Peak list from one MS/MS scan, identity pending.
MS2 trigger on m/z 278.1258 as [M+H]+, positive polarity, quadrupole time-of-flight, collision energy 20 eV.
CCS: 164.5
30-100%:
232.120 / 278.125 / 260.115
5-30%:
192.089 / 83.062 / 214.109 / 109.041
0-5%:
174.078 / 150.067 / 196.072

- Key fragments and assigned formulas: 260.115 C12H14N5O2+, 232.120 C11H14N5O+, 192.089 C8H10N5O+
- Which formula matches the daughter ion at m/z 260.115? C12H14N5O2+
- From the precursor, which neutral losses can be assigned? H2O (water) to 260.115; CH2O2 (formic acid (or H2O + CO)) to 232.120
- Formula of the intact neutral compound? C12H15N5O3
- Double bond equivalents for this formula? 8
- Structure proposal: Cn1cc(C(=O)Nc2ccn(C(C)(C)C(=O)O)n2)cn1
